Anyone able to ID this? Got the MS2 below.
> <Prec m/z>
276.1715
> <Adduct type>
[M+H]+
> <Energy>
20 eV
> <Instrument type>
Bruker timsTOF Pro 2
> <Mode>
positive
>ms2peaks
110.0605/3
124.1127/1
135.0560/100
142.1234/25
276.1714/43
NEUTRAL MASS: 275.1634
PRECURSOR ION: C15H22N3O2+
FRAGMENTS: 142.1234 C8H16NO+, 135.0560 C7H7N2O+, 110.0605 C6H8NO+
FORMULA: C15H21N3O2
RDBE: 7
GROUPS: urea; pyridine; morpholine
SMILES: Cc1cnccc1NC(=O)N1CC(C)OC2(CCC2)C1
